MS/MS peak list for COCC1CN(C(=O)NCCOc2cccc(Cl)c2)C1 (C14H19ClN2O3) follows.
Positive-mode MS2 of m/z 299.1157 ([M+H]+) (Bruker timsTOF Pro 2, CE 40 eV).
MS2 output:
# tall
171.1137 [C8H15N2O2+],99.0556 [C4H7N2O+]
# medium
139.0866 [C7H11N2O+],102.0921 [C5H12NO+],96.0448 [C5H6NO+],85.0654 [C5H9O+],82.0659 [C5H8N+],78.0345 [C5H4N+]
# short
155.0259 [C8H8ClO+],128.0703 [C6H10NO2+],127.0861 [C6H11N2O+],98.0613 [C5H8NO+],91.0537 [C7H7+],70.0667 [C4H8N+],70.0293 [C3H4NO+],68.0499 [C4H6N+]
